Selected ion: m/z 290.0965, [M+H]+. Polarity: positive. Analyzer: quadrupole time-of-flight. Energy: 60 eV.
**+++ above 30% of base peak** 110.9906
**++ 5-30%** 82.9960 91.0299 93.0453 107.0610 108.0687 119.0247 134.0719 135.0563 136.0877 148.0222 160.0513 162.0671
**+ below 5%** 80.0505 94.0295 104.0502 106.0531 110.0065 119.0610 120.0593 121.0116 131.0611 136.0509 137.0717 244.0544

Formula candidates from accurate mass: C8H14F3N3O5 (+2.3 ppm), C14H15N3O2S (+2.5 ppm), C13H20ClNO2S (-3.8 ppm), C10H15N3O7 (-6.1 ppm), C7H15F3N5O2P (-8.0 ppm); 38 CHNOPSFCl formulas within 10 ppm
Best-fit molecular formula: C14H15N3O2S
Which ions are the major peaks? 162.0671 C8H8N3O+; 160.0513 C8H6N3O+; 134.0719 C7H8N3+; 119.0247 C6H3N2O+; 110.9906 C5H3OS+; 107.0610 C6H7N2+; 93.0453 C5H5N2+; 82.9960 C4H3S+
What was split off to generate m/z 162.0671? C6H8OS
Count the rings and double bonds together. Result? 9
Which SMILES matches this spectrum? c1nc(N2CCOCC2)ccc1NC(=O)c1cccs1
